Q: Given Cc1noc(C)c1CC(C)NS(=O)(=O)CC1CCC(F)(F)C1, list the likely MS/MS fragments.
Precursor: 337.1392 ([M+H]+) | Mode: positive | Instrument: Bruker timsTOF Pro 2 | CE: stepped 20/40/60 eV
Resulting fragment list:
{"moz": [79.055, 95.074, 96.081, 99.061, 138.092, 317.134, 337.140], "ab": [6, 6, 25, 7, 65, 49, 100]}
